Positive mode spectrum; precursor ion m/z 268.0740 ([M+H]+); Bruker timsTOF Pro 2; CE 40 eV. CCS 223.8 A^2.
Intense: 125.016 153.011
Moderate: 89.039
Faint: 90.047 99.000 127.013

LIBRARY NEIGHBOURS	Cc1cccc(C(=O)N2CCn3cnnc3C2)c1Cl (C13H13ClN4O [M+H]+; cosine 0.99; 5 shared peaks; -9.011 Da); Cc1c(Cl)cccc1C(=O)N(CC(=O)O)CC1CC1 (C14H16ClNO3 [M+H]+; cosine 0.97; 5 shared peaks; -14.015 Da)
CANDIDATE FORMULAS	C13H14ClNO3 (+1.9 ppm), C9H15F2N3S2 (-3.1 ppm), C8H14FN3O4S (-8.2 ppm), C14H9N3O3 (+8.7 ppm); 27 CHNOPSFCl formulas within 10 ppm
FORMULA	C13H14ClNO3
PRECURSOR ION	C13H15ClNO3+
FRAGMENTS	153.011 C8H6ClO+; 125.016 C7H6Cl+; 90.047 C7H6+; 89.039 C7H5+
GROUPS	carboxylic acid; amide; benzene ring; aryl chloride
NAME	2-[1-(4-chloro-3-methylphenyl)-N-(prop-2-en-1-yl)formamido]acetic acid
SMILES	C(C(=O)O)N(CC=C)C(=O)c1ccc(Cl)c(C)c1
